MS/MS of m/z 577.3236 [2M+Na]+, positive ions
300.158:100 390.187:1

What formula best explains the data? C16H23NO3. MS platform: Bruker timsTOF Pro 2. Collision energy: 40 eV. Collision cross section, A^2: 244.4.
